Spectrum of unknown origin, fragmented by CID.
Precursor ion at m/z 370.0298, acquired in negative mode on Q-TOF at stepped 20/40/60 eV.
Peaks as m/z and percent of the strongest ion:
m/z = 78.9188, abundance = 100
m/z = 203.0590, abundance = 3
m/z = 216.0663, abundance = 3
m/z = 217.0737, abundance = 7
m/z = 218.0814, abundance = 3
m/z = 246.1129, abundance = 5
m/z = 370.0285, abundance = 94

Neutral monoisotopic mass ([M-H]-): 370.0298 + 1.0073 = 371.0371 Da
Elemental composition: C15H18BrNO5, +0.7 ppm, RDBE 7.
Fragment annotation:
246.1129 C14H16NO3-, loss of CHBrO2
218.0814 C12H12NO3-, loss of C3H5BrO2
217.0737 C12H11NO3-, loss of C3H6BrO2
203.0590 C11H9NO3-, loss of C4H8BrO2
78.9188 Br-, loss of C15H17NO5; bromide
Substructure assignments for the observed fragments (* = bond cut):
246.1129 *CN(C(=O)c1cc(*)c(OCC)c(OC)c1)C1CC1
Annotation: CCOc1c(Br)cc(C(=O)N(CC(=O)O)C2CC2)cc1OC, C15H18BrNO5
